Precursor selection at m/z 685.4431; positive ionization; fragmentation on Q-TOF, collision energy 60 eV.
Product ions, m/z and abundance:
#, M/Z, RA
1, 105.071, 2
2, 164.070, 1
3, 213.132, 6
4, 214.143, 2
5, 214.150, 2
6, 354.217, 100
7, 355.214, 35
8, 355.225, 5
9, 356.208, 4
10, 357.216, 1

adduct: [2M+Na]+
formula: C19H29N3O2
smiles: CC1(C)OCCC1NC(=O)N1CCC(CN)(c2ccccc2)CC1
